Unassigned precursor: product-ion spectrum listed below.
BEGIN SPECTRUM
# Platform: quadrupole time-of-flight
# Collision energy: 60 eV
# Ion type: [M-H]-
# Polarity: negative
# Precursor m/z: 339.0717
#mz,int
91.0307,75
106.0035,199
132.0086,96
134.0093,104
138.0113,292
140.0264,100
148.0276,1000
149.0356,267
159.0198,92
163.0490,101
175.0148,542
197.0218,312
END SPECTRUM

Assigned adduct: [M-H]-. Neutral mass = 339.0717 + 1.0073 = 340.0790 Da.
formula_candidates=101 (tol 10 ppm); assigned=C14H11F3N4O3; error=+1.9 ppm; rdbe=10
Fragments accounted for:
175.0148 C8H3N2O3-, loss of C6H7F3N2
163.0490 C6H6F3N2-, loss of C8H4N2O3
159.0198 C8H3N2O2-, loss of C6H7F3N2O
149.0356 C7H5N2O2-, loss of C7H5F3N2O
148.0276 C7H4N2O2-, loss of C7H6F3N2O
134.0093 C4HF3N2-, loss of C10H9N2O3
132.0086 C7H2NO2-, loss of C7H8F3N3O
Output: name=1-ethyl-N-(2-oxo-2,3-dihydro-1,3-benzoxazol-5-yl)-3-(trifluoromethyl)-1H-pyrazole-4-carboxamide; formula=C14H11F3N4O3; smiles=CCn1cc(C(=O)Nc2ccc3oc(=O)[nH]c3c2)c(C(F)(F)F)n1
